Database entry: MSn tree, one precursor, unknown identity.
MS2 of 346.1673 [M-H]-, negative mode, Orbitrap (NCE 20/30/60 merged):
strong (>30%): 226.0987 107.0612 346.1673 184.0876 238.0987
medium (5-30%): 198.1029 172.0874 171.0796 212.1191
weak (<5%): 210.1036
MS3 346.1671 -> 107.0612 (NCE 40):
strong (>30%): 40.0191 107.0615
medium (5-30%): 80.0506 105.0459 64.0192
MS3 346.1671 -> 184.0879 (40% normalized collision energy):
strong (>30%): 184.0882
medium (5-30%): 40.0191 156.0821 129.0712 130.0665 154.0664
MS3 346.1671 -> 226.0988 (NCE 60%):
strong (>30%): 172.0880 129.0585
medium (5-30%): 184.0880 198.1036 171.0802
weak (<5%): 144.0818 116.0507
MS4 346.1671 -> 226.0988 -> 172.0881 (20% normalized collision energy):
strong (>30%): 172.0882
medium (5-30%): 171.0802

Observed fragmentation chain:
C20H20N5O- -(C14H13N3O)-> C6H7N2-
C20H20N5O- -(C9H10N2O)-> C11H10N3-
C20H20N5O- -(C7H8N2)-> C13H12N3O- -(C3H2O)-> C10H10N3-
Write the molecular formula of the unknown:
C20H21N5O
Which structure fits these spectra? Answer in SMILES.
Cc1cccc(-c2nnc3n2CC(C(=O)Nc2cc(C)ccn2)CC3)c1
